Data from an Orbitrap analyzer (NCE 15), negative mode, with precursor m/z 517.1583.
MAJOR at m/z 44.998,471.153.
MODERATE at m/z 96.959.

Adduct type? [M+HCOO]-. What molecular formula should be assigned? C23H28N4O3S2. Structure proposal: Cc1ccc(-n2nc(C)c(S(=O)(=O)N3CCC(C(=O)NCc4cccs4)CC3)c2C)cc1.
